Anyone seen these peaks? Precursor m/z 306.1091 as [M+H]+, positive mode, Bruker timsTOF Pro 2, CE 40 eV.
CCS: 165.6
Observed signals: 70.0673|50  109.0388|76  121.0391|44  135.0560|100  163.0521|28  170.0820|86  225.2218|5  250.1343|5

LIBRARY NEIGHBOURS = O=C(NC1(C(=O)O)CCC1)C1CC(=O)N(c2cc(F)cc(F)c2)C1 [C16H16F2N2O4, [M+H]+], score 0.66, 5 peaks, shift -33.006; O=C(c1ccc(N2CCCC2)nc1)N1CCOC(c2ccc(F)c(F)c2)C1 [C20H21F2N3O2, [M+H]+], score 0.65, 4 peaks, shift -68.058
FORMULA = C14H15N3O5
PRECURSOR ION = C14H16N3O5+
FRAGMENTS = 170.0820 C8H12NO3+; 163.0521 C8H7N2O2+; 135.0560 C7H7N2O+; 121.0391 C6H5N2O+; 109.0388 C5H5N2O+
SMILES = O=C(O)C1CCCN1C(=O)CCc1nc(-c2ccoc2)no1
